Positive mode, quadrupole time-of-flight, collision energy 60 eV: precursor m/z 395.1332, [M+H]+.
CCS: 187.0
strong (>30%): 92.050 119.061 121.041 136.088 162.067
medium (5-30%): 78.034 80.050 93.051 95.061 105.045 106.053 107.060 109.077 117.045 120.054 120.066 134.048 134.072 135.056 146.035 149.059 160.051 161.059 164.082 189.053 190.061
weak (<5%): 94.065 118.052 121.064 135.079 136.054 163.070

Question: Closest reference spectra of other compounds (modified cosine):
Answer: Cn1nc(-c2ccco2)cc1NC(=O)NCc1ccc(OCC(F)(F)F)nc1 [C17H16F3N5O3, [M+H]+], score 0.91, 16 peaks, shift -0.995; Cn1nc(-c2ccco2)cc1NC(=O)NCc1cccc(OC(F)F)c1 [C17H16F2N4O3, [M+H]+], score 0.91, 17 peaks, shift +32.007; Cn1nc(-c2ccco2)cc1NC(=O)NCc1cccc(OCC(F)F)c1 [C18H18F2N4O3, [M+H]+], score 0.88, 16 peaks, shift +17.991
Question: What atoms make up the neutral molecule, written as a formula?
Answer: C18H17F3N4O3
Question: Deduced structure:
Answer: Cn1nc(-c2ccco2)cc1NC(=O)NCc1cccc(OCC(F)(F)F)c1
